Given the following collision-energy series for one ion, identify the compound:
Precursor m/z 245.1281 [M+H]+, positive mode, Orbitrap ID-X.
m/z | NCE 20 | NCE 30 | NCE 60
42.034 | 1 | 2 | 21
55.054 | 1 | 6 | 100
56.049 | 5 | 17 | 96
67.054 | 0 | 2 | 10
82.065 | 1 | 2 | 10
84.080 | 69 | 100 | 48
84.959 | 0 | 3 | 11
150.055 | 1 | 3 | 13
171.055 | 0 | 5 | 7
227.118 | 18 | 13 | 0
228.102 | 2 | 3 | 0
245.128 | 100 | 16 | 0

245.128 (C14H17N2O2+) dominates at low energy and 55.054 (C4H7+) at high energy.
FRAGMENTS: 227.118 C14H15N2O+, 84.080 C5H10N+, 56.049 C3H6N+, 55.054 C4H7+, 42.034 C2H4N+
FORMULA: C14H16N2O2
SMILES: O=C(O)c1ccc2[nH]cc(C3CCNCC3)c2c1
NAME: 3-(piperidin-4-yl)-1H-indole-5-carboxylic acid
